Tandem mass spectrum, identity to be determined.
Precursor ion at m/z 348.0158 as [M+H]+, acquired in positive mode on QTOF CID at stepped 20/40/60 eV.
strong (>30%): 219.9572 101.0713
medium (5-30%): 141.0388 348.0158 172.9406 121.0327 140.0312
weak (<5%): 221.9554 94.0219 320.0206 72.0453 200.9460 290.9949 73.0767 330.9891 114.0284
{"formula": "C12H12BrF2N3O2", "smiles": "c1(Br)cc(NCC(=O)N2CCNC(=O)C2)c(F)cc1F"}
